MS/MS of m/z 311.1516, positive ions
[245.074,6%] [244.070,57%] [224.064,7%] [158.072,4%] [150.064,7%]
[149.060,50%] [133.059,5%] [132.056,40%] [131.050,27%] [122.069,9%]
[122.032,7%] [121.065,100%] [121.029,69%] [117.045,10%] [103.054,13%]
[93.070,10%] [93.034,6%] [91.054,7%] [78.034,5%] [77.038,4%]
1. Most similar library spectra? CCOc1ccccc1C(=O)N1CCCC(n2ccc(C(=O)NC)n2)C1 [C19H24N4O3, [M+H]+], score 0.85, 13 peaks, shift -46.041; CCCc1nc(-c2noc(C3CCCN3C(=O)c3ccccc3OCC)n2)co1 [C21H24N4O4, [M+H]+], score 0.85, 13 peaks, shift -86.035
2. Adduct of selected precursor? [M+H]+
3. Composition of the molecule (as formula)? C17H18N4O2
4. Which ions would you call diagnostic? 77.038 = phenyl
5. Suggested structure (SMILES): c1(C(=O)N(C)Cc2nnc3ccccn23)ccccc1OCC
6. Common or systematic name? 2-ethoxy-N-methyl-N-({[1,2,4]triazolo[4,3-a]pyridin-3-yl}methyl)benzamide
7. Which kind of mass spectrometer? Bruker timsTOF Pro 2
8. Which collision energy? 40 eV
9. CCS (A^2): 171.2
